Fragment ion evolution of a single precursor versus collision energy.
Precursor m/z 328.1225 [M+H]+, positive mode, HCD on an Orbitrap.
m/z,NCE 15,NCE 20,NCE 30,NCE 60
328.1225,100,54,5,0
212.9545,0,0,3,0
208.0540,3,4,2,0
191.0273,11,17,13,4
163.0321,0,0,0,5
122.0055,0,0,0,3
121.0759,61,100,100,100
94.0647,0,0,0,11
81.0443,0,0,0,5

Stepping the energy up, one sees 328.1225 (C16H18N5OS+) lose its lead to 121.0759 (C7H9N2+).
{"formula": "C16H17N5OS", "smiles": "Cc1nc(-n2cccc2)sc1C(=O)NC1CCn2nccc2C1"}
